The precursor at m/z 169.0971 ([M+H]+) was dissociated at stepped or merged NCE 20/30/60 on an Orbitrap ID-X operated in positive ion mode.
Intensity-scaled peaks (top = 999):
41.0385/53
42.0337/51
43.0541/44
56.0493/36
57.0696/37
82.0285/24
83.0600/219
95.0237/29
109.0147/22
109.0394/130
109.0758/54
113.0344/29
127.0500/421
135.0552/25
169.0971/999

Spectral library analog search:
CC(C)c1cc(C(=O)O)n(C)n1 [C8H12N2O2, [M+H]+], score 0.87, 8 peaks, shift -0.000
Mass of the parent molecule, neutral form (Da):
168.0899
Assigned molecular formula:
C8H12N2O2
Structural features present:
carboxylic acid; pyrazole
Suggested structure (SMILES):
CC(C)c1nn(C)cc1C(=O)O
